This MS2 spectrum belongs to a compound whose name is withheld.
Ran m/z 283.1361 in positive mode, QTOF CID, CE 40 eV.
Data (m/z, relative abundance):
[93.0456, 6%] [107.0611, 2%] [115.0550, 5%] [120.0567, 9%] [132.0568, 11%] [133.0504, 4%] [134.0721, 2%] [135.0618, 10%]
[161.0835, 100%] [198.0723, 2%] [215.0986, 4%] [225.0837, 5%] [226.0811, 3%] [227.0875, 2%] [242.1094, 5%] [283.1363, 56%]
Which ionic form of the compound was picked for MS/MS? [M+H]+
Molecular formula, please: C16H15FN4
SMILES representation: Cc1nc(N2CCc3cccc(F)c3C2)c2cc[nH]c2n1
Which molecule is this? 8-fluoro-2-{2-methyl-7H-pyrrolo[2,3-d]pyrimidin-4-yl}-1,2,3,4-tetrahydroisoquinoline
